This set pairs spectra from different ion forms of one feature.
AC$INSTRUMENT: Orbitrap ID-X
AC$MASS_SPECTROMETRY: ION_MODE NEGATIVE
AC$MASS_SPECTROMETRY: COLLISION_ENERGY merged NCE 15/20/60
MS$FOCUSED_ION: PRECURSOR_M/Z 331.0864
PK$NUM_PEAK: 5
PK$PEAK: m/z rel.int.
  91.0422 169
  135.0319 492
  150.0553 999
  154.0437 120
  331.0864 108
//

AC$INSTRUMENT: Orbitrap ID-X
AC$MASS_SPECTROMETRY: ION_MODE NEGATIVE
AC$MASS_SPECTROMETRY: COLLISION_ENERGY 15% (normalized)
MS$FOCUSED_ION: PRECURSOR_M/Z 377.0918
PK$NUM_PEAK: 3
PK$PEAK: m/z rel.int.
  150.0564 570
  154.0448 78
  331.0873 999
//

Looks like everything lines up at 332.0937 from 331.0864 as [M-H]-; 332.0936 from 377.0918 as [M+HCOO]- neutral.
Q: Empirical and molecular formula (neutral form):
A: C15H16N4O3S
Q: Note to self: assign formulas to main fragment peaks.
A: from the [M+HCOO]- precursor, 331.0873 C15H15N4O3S-, 154.0448 C6H8N3S-, 150.0564 C8H8NO2-
Q: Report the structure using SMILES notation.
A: COC(=O)c1ccc(NC(=O)Nc2c3c(nn2C)CSC3)cc1
